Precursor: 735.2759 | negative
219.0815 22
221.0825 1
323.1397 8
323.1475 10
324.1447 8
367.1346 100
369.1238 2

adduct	[2M-H]-
formula	C17H24N2O5S
smiles	Cc1cc(C)c(S(=O)(=O)N2CCC3OCCN(C)C3C2)cc1C(=O)O
instrument	Bruker timsTOF Pro 2
collision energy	40 eV
ccs	254.0
